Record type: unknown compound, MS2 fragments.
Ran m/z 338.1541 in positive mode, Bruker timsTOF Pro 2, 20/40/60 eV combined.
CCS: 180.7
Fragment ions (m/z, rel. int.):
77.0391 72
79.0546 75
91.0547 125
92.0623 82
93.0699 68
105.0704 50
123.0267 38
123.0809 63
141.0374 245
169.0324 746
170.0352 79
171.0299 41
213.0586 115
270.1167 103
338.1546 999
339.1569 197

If [M+H]+ is correct, the neutral compound is 338.1541 - 1.0073 = 337.1468 Da.
Against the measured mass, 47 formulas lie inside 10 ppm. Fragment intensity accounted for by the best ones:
C13H24FN3O4S -1.0 ppm, 85%
C14H17F2N7O +1.7 ppm, 75%
C16H23N3O3S +2.4 ppm, 85%
C14H28NO4PS -2.5 ppm, 85%
Tied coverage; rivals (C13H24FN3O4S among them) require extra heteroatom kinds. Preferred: C16H23N3O3S, +2.4 ppm, RDBE 7.
Sub-formulas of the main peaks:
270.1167 C13H20NO3S+, loss of C3H4N2
213.0586 C10H13O3S+, loss of C6H11N3
169.0324 C8H9O2S+, loss of C8H15N3O
141.0374 C7H9OS+, loss of C9H15N3O2
92.0623 C7H8+, loss of C9H16N3O3S
91.0547 C7H7+, loss of C9H17N3O3S
77.0391 C6H5+, loss of C10H19N3O3S; phenyl
The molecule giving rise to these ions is CCOc1cc(C)c(C)cc1S(=O)(=O)NCCCn1ccnc1 (C16H23N3O3S).
